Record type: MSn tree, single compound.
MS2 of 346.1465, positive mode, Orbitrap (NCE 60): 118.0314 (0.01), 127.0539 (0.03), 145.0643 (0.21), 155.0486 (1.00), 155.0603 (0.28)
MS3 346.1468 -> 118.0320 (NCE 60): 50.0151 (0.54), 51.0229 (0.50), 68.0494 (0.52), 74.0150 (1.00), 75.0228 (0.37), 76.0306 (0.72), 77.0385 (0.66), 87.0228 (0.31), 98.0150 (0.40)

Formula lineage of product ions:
C19H24NO3S+ -(C15H16O2)-> C4H8NOS+
Which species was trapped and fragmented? [M+H]+. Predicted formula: C19H23NO3S. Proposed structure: O=C(c1ccc2ccccc2c1)N1CCC(S(=O)(=O)C(C)(C)C)C1.
